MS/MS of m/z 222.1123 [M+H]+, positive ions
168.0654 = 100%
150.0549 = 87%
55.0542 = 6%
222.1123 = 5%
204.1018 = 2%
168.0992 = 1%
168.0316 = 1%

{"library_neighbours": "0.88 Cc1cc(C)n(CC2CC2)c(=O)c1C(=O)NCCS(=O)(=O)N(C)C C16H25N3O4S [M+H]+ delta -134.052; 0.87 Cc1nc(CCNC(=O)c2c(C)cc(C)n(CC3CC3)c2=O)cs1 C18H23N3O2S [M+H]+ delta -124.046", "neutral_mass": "221.1052", "candidate_formulas": "C10H17F2NS (+0.2 ppm), C12H15NO3 (-0.8 ppm), C7H16ClN5O (+3.1 ppm), C6H16N5O2P (+3.9 ppm)", "formula": "C12H15NO3", "smiles": "Cc1cc(C)c(C(=O)O)c(OC2CCC2)n1", "instrument": "Orbitrap ID-X", "collision_energy": "NCE 15%"}
